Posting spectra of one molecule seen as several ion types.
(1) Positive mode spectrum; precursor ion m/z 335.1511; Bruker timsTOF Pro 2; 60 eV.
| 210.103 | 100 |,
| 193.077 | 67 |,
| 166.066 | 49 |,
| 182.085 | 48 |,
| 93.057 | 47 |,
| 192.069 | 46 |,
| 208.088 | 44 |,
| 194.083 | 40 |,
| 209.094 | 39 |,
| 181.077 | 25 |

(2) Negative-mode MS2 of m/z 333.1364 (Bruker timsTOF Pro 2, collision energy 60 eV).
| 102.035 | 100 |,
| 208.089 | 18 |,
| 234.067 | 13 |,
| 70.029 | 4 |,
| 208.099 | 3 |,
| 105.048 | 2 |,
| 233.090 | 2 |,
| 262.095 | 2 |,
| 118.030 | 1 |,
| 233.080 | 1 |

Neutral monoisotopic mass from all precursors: 334.1438 from 335.1511 as [M+H]+, 334.1437 from 333.1364 as [M-H]-.
formula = C19H18N4O2
fragments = from the [M-H]- precursor, 234.067 C14H8N3O-, 208.089 C13H10N3-, 102.035 C7H4N-, 70.029 C3H4NO-
smiles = O=C1CCC(C(=O)Nc2ccc(-n3ncc4ccccc43)cc2)CN1
